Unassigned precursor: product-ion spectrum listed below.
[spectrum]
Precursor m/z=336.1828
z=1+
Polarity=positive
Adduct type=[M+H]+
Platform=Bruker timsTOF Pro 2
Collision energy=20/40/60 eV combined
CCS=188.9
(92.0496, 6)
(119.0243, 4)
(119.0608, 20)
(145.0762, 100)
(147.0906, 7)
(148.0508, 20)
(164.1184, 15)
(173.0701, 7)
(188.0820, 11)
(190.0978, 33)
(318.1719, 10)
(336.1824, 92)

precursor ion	C19H22N5O+
fragments	190.0978 C10H12N3O+; 164.1184 C9H14N3+; 148.0508 C7H6N3O+; 145.0762 C9H9N2+; 119.0608 C7H7N2+
formula	C19H21N5O
groups	amide; aniline nitrogen; pyridine; pyrrolidine; imidazole
smiles	Cc1cccn2cc(CC(=O)Nc3ccc(N4CCCC4)nc3)nc12
